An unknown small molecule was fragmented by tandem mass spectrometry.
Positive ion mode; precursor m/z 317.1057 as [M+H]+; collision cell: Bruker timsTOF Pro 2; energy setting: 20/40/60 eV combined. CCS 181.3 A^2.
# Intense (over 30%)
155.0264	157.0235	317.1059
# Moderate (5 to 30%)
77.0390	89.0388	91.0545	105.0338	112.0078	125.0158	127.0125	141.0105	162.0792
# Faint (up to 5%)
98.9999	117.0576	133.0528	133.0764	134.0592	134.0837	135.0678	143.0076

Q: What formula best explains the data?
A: C17H17ClN2O2
Q: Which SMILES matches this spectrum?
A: COc1cc(CNc2ccc3c(c2)CCNC3=O)ccc1Cl
Q: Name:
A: 6-{[(4-chloro-3-methoxyphenyl)methyl]amino}-1,2,3,4-tetrahydroisoquinolin-1-one
